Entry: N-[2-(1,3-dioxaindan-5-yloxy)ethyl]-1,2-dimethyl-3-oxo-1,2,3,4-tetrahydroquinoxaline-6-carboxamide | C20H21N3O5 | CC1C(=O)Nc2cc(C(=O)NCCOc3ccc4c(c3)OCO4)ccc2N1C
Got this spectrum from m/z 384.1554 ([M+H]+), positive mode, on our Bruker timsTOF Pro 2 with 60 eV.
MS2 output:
160.0636 [100](C9H8N2O+)  203.0818 [45](C11H11N2O2+)  175.0868 [18](C10H11N2O+)  132.0685 [11](C8H8N2+)  174.0792 [8](C10H10N2O+)  216.0771 [5](C11H10N3O2+)  246.1241 [3](C13H16N3O2+)  131.0607 [3](C8H7N2+)  188.0911 [2]  187.0868 [2](C11H11N2O+)
Ion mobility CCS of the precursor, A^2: 199.9
